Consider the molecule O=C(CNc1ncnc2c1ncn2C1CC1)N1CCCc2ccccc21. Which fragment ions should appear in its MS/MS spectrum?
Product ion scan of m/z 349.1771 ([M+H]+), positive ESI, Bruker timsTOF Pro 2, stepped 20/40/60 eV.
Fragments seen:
mid [5-30%]: 148.0628 [C6H6N5+], 349.1783 [C19H21N6O+]. high [above 30% of base peak]: 188.0946 [C9H10N5+], 216.0891 [C10H10N5O+].
Collision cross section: 187.1
